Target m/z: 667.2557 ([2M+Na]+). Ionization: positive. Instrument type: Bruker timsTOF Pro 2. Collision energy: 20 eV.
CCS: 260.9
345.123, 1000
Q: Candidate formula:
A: C16H19FN2O4
Q: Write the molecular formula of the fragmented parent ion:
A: C32H38F2N4NaO8+
